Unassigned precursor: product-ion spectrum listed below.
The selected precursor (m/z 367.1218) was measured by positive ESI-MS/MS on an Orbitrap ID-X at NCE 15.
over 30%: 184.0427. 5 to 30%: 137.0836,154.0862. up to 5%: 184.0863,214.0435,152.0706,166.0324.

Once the [M+H]+ adduct is accounted for, M = 367.1218 - 1.0073 = 366.1145 Da.
Filtering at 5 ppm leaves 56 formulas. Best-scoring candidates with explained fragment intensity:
C14H19ClN8S +0.9 ppm, 100%
C11H14N10O5 -0.9 ppm, 100%
C19H18N4O2S -1.4 ppm, 100%
C12H15FN10OS +2.8 ppm, 100%
Candidates C19H18N4O2S and C11H14N10O5 explain the spectrum equally; C19H18N4O2S is correct (-1.4 ppm, RDBE 13).
Candidate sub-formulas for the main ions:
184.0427 C8H10NO2S+, loss of C11H9N3
137.0836 C8H11NO+, loss of C11H8N3OS
Explained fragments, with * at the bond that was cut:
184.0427 *[S+]([O-])Cc1nccc(OC)c1C
137.0836 *Cc1nccc(OC)c1C
Predicted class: Sulfinylbenzimidazoles
Our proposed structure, COc1ccnc(C[S+]([O-])c2nc3ccc(-n4cccc4)cc3[nH]2)c1C, matches the formula C19H18N4O2S.
